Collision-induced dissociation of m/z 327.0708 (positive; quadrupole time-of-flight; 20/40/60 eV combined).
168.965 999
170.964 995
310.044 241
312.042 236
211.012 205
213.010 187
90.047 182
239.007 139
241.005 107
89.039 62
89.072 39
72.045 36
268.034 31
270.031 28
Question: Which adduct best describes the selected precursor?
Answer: [M+H]+
Question: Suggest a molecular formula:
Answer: C14H19BrN2O2
Question: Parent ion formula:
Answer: C14H20BrN2O2+
Question: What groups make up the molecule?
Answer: amide, benzene ring, aryl bromide
Question: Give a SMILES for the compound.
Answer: CCC(Cc1ccccc1Br)C(=O)NCCC(N)=O
